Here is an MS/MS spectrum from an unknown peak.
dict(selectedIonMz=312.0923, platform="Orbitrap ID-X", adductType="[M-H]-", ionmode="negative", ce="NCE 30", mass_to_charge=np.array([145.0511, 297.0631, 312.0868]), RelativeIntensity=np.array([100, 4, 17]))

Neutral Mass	313.0997
Precursor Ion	C15H14N5OS-
Formula	C15H15N5OS
Rdbe	11
Groups	amide; thiophene; pyrazole
Smiles	c1sccc1CC(=O)NCCn1ccc(-c2cnccn2)n1
